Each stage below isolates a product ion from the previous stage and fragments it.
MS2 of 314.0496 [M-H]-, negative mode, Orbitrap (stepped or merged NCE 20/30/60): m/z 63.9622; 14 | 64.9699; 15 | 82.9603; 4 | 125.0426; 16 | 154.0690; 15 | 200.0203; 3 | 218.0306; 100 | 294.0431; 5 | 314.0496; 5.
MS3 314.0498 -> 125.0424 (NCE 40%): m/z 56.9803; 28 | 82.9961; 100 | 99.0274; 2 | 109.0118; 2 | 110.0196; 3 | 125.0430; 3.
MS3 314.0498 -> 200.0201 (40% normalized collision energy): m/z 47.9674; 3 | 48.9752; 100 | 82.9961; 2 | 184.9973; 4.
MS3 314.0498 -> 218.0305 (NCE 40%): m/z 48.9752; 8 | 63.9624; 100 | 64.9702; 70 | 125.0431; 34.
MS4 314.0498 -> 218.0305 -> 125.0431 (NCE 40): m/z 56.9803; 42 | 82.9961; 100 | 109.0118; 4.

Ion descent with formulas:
C11H15F3NO2S2- -(C3H5F3O)-> C8H10NOS2-
C11H15F3NO2S2- -(C3H3F3)-> C8H12NO2S2- -(CH3NO2S)-> C7H9S-
FORMULA	C11H16F3NO2S2
SMILES	CC(C)(CNS(=O)(=O)CCC(F)(F)F)c1ccsc1
